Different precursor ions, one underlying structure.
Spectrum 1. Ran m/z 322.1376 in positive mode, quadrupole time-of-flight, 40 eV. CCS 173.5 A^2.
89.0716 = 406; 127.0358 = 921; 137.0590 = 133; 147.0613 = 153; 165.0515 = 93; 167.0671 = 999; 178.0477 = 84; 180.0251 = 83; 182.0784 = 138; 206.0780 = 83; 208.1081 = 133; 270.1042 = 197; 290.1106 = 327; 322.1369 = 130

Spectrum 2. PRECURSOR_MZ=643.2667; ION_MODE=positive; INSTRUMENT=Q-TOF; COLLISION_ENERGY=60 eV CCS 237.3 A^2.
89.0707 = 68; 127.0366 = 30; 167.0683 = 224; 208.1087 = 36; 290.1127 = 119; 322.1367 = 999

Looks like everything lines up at 321.1303 from 322.1376 as [M+H]+; 321.1297 from 643.2667 as [2M+H]+ neutral.
1. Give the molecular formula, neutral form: C16H17F2N3O2
2. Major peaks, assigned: from the [2M+H]+ precursor, 322.1367 C16H18F2N3O2+
3. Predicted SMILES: COCc1nc(O)cc(N2CCCC2c2ccc(F)cc2F)n1
